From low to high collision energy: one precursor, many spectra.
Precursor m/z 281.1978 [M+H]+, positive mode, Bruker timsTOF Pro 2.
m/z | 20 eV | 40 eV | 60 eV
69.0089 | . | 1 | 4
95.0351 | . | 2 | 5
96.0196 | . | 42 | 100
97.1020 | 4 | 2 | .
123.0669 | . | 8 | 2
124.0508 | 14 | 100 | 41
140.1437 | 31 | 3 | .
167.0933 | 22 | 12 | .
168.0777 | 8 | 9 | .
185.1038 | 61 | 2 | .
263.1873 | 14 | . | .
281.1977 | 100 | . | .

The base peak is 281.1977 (C14H25N4O2+) when the collision energy is low and 96.0196 (C3H2N3O+) when it is high.
formula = C14H24N4O2
smiles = CCn1ncc(C(=O)N(CCO)CC2CCCCC2)n1
